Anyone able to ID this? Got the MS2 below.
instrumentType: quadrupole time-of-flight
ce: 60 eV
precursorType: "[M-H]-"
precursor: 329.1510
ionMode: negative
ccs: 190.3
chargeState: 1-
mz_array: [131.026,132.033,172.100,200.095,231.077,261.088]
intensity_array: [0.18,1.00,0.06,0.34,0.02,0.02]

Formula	C18H22N2O4
Smiles	CC1(COC(=O)c2ccc3c(c2)[nH]c(=O)n3C2CCCC2)COC1
